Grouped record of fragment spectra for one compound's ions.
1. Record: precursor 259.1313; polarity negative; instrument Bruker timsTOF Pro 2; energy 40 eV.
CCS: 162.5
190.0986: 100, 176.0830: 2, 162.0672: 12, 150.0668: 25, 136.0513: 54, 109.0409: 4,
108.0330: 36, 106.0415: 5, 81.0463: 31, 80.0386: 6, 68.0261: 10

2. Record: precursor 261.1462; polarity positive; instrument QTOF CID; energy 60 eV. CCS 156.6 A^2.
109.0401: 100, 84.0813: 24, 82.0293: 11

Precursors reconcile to 260.1386 from 259.1313 as [M-H]-; 260.1389 from 261.1462 as [M+H]+.
Formula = C12H16N6O
Fragments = from the [M+H]+ precursor, 109.0401 C5H5N2O+; 84.0813 C5H10N+; 82.0293 C4H4NO+
Smiles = Cc1[nH]ncc1C(=O)N1CCCC(n2ccnn2)C1
